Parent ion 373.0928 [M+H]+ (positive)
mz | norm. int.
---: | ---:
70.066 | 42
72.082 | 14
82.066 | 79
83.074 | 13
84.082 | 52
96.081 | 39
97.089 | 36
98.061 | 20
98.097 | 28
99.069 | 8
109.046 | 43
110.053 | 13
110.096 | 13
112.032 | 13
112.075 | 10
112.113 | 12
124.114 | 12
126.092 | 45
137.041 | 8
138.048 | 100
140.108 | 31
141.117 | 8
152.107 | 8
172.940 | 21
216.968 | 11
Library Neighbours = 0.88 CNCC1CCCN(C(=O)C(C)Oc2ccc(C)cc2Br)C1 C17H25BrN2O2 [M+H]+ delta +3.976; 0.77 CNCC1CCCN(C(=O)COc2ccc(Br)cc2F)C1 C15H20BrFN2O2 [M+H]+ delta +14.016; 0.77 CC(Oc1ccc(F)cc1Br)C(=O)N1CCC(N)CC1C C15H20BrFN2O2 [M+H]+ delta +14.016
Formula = C16H22BrFN2O2
Groups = amide, secondary amine, benzene ring, piperidine, aryl fluoride, aryl bromide
Smiles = CNCC1CCCN(C(=O)C(C)Oc2ccc(F)cc2Br)C1
Name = 2-(2-bromo-4-fluorophenoxy)-1-{3-[(methylamino)methyl]piperidin-1-yl}propan-1-one
Instrument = Bruker timsTOF Pro 2
Collision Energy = 60 eV
Ccs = 173.1
